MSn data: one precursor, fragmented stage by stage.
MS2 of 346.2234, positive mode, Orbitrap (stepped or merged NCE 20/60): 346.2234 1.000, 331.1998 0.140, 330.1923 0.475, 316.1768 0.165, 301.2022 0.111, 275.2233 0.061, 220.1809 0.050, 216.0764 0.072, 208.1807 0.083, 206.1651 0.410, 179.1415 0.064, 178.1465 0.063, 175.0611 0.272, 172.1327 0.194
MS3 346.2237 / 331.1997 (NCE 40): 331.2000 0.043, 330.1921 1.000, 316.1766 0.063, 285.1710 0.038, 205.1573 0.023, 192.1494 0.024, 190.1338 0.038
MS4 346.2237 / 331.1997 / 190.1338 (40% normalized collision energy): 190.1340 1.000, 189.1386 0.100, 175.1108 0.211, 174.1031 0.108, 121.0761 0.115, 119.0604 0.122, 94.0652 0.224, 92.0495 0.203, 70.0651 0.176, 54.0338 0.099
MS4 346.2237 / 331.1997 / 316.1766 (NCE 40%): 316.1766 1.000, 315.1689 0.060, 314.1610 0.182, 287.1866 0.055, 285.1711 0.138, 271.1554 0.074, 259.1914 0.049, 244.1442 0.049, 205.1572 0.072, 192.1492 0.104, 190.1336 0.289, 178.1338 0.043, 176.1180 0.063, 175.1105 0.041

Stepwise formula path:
C18H28N5O2+, minus CH3 gives C17H25N5O2+, minus C6H9N2O2 gives C11H16N3+
C18H28N5O2+, minus CH3 gives C17H25N5O2+, minus CH3 gives C16H22N5O2+
Q: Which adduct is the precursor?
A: [M+H]+
Q: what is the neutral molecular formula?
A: C18H27N5O2
Q: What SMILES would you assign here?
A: CC(C)c1nc(N2CCCC3(C2)NC(=O)NC3=O)cc(C(C)(C)C)n1
